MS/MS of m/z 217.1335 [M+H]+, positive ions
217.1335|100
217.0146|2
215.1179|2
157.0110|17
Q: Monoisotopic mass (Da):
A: 216.1263
Q: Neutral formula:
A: C13H16N2O
Q: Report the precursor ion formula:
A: C13H17N2O+
Q: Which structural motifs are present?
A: lactam; secondary amine; benzene ring; piperidine
Q: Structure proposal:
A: O=C1Nc2ccccc2CC12CCNCC2
Q: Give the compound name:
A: 1'H-Spiro[piperidine-4,3'-quinolin]-2'(4'H)-one
Q: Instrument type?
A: Orbitrap ID-X
Q: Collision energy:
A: NCE 20%
